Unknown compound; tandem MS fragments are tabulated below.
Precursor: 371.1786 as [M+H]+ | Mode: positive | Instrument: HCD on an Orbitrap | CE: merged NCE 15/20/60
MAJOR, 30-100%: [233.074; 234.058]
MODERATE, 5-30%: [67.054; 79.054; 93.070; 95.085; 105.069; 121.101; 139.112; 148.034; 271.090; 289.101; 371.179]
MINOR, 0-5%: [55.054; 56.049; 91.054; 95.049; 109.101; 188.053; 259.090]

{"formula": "C21H26N2O2S", "smiles": "Cc1ccc(Cc2nc(C(=O)NC3CCOC4(CCCC4)C3)cs2)cc1"}
